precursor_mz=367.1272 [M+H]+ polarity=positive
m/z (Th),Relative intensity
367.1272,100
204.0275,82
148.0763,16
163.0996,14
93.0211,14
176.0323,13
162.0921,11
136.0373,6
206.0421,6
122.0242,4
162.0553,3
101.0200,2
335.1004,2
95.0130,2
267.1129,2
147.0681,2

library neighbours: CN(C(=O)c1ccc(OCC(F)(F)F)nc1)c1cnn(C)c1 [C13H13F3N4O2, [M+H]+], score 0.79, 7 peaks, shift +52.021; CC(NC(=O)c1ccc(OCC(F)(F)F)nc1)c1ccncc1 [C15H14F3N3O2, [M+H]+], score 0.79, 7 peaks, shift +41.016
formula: C18H17F3N2O3
fragments: 206.0421 C8H7F3NO2+; 204.0275 C8H5F3NO2+; 176.0323 C7H5F3NO+; 163.0996 C10H13NO+; 93.0211 C5H3NO+
smiles: COc1ccc2c(c1)CCCN2C(=O)c1ccc(OCC(F)(F)F)nc1
instrument: Bruker timsTOF Pro 2
collision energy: stepped 20/40/60 eV
ccs: 184.0
